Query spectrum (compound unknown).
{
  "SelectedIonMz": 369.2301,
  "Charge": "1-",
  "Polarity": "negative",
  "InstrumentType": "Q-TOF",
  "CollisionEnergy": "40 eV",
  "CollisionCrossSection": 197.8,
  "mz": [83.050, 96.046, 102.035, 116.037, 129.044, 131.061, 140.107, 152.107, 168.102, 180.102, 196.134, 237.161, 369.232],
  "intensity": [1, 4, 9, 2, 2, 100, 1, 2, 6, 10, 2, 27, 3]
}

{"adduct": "[M-H]-", "precursor_ion": "C21H29N4O2-", "formula": "C21H30N4O2", "rdbe": "9", "groups": "amide, lactam, benzene ring, imidazole", "smiles": "CCC(CC)N1CC(C(=O)NC(C)(C)c2nc3ccccc3n2C)CC1=O"}
